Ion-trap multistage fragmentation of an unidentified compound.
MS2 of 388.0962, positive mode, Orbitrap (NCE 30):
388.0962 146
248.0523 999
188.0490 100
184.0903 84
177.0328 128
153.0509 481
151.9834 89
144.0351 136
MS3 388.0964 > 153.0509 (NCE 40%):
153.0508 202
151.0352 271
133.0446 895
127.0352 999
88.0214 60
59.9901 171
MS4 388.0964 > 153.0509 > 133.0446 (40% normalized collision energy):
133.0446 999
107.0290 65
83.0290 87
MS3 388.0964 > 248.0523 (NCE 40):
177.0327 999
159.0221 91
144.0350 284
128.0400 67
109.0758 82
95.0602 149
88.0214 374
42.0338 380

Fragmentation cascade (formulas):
C16H20F2N3O2S2+ -(C7H13N3O2S2)-> C9H7F2+ -(FH)-> C9H6F+
C16H20F2N3O2S2+ -(C8H6F2)-> C8H14N3O2S2+
By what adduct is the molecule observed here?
[M+H]+
Which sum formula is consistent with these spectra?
C16H19F2N3O2S2
Tentative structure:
Fc1ccc(F)c(C2CCN(S(=O)(=O)c3cn(C)c(C)n3)CCS2)c1
